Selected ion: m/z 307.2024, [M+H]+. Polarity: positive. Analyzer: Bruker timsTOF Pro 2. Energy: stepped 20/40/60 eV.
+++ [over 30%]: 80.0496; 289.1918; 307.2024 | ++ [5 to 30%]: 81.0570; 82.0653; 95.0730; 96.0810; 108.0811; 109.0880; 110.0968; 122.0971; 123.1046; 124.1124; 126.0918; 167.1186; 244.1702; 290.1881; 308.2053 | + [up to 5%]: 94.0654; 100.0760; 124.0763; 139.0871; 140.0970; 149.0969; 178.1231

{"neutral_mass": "306.1943", "precursor_ion": "C17H27N2O3+", "fragments": "289.1918 C17H25N2O2+, 244.1702 C16H22NO+, 110.0968 C7H12N+, 108.0811 C7H10N+, 96.0810 C6H10N+, 82.0653 C5H8N+, 81.0570 C5H7N+, 80.0496 C5H6N+", "neutral_losses": "H2O (water) to 289.1918", "formula": "C17H26N2O3", "rdbe": "6", "groups": "amide, alcohol, tertiary amine, benzene ring, piperidine", "name": "2-{1-[2-(2,6-dimethylphenoxy)ethyl]-3-hydroxypiperidin-3-yl}acetamide", "smiles": "Cc1cccc(C)c1OCCN1CCCC(O)(CC(N)=O)C1"}
